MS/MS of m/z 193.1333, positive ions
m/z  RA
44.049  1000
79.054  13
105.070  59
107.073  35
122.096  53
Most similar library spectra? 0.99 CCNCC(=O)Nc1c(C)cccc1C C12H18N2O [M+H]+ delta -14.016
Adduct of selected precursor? [M+H]+
What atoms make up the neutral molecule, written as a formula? C11H16N2O
Formula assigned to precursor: C11H17N2O+
Fragment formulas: 122.096 C8H12N+, 107.073 C7H9N+, 105.070 C8H9+, 44.049 C2H6N+
Identify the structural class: Benzene and substituted derivatives / Xylenes
Structure, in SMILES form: Cc1cccc(C)c1NC(=O)C(C)N
Identity: tocainide
Instrument: Orbitrap ID-X
Collision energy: 60% (normalized)
